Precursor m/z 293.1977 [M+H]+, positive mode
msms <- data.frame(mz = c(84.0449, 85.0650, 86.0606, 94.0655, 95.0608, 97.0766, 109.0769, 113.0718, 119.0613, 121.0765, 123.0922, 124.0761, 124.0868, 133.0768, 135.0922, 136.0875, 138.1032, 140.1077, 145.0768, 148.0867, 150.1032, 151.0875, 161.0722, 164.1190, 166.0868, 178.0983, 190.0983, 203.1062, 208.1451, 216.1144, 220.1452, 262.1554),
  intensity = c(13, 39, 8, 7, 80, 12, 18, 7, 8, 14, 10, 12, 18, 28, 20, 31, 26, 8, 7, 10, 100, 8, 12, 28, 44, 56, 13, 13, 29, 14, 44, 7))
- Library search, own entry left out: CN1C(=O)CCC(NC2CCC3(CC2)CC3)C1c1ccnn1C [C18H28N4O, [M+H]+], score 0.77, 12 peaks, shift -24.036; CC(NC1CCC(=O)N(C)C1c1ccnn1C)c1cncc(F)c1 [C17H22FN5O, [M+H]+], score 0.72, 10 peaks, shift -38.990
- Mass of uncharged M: 292.1899
- Candidate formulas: C8H24N10S (-0.6 ppm), C15H24N4O2 (+1.7 ppm), C14H29ClN2O2 (-4.6 ppm), C10H25ClN8 (+4.6 ppm); 10 CHNOPSFCl formulas within 10 ppm
- Formula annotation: C15H24N4O2
- Identify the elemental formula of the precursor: C15H25N4O2+
- Structure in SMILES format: CN1C(=O)CCC(NC2CCCOC2)C1c1ccnn1C
- Instrument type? Bruker timsTOF Pro 2
- Collision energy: 40 eV
- CCS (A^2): 169.6
